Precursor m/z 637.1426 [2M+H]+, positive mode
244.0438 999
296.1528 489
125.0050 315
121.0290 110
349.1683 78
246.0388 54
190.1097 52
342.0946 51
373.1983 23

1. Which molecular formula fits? C15H14N2O4S
2. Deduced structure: s1cc(C)cc1C(=O)Nc1ccc(C(=O)NCC(=O)O)cc1
3. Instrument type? Bruker timsTOF Pro 2
4. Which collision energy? 60 eV
5. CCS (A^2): 252.2
